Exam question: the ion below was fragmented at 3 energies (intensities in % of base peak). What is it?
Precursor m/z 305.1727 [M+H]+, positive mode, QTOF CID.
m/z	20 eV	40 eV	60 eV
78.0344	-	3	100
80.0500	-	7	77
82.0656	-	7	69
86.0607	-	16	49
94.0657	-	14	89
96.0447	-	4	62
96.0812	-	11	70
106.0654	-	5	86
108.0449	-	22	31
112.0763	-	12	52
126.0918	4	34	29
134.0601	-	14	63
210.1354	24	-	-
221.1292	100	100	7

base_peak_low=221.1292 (C12H17N2O2+); base_peak_high=78.0344 (C5H4N+)
1. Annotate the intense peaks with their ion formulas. 221.1292 C12H17N2O2+; 210.1354 C9H16N5O+; 134.0601 C8H8NO+; 126.0918 C7H12NO+; 112.0763 C6H10NO+; 108.0449 C6H6NO+; 106.0654 C7H8N+; 96.0812 C6H10N+
2. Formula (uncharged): C14H20N6O2
3. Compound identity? 3-{[(2S,4R)-4-methoxy-1-[(1-methyl-1H-1,2,3,4-tetrazol-5-yl)methyl]pyrrolidin-2-yl]methoxy}pyridine
4. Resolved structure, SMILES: COC1CC(COc2cccnc2)N(Cc2nnnn2C)C1
